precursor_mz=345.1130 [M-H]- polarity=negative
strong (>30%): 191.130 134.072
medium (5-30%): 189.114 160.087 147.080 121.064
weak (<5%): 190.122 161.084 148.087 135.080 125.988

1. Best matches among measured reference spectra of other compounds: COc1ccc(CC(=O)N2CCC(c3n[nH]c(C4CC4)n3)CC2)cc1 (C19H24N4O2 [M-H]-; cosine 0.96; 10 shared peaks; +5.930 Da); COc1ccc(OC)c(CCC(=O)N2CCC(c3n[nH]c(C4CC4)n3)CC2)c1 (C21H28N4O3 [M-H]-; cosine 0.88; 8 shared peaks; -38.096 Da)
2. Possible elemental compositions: C17H19ClN4O2 (+1.8 ppm), C19H19FO5 (-4.0 ppm), C10H13F3N10O (-6.7 ppm), C13H23N4O3PS (-7.4 ppm), C12H17ClF2N8 (-8.7 ppm); 89 CHNOPSFCl formulas within 10 ppm
3. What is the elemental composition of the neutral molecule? C17H19ClN4O2
4. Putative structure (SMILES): O=C(c1ccc(O)c(Cl)c1)N1CCC(c2n[nH]c(C3CC3)n2)CC1
5. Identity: 2-chloro-4-[4-(5-cyclopropyl-1H-1,2,4-triazol-3-yl)piperidine-1-carbonyl]phenol
6. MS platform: Bruker timsTOF Pro 2
7. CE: 60 eV
8. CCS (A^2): 193.4
